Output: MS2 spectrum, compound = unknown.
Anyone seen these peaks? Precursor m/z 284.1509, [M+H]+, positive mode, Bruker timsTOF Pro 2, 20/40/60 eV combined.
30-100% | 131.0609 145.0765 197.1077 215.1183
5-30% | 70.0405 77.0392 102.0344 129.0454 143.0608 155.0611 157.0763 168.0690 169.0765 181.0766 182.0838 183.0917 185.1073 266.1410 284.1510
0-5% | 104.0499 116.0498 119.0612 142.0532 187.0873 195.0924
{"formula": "C15H17N5O", "smiles": "N#Cc1ccc(N2CCCC(O)(Cn3ccnn3)C2)cc1"}
